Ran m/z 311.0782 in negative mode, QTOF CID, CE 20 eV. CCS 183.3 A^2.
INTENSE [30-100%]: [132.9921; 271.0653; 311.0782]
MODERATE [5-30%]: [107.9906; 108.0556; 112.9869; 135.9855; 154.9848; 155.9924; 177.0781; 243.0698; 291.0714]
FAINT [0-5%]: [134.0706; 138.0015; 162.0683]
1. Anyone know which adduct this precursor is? [M-H]-
2. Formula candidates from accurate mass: C13H14F2N4OS (-0.5 ppm), C15H15ClF2N2O (+4.4 ppm), C14H23Cl2FS (-8.6 ppm); 56 CHNOPSFCl formulas within 10 ppm
3. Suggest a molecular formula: C13H14F2N4OS
4. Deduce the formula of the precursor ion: C13H13F2N4OS-
5. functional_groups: amide, thiophene
6. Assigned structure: Cc1nc2n(n1)CC(NC(=O)c1ccsc1C(F)F)CC2
7. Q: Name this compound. 2-(difluoromethyl)-N-{2-methyl-5H,6H,7H,8H-[1,2,4]triazolo[1,5-a]pyridin-6-yl}thiophene-3-carboxamide
